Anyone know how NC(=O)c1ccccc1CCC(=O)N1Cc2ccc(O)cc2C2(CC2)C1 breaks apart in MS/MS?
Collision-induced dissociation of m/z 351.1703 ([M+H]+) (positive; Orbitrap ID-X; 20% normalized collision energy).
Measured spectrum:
159.0441 | 39; 159.0804 | 125; 174.0914 | 88; 176.0707 | 172; 176.1071 | 207; 334.1437 | 1000; 351.1701 | 128
